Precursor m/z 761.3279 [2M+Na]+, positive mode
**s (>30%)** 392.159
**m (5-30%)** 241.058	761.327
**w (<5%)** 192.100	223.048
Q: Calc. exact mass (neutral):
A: 369.1689
Q: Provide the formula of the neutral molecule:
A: C20H23N3O4
Q: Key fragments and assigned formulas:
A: 392.159 C20H23N3NaO4+
Q: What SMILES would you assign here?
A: Cc1nn(CC(=O)N2C(C(=O)O)CC3CCCCC32)c(=O)c2ccccc12
Q: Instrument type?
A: Bruker timsTOF Pro 2
Q: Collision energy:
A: stepped 20/40/60 eV
Q: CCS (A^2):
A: 259.5
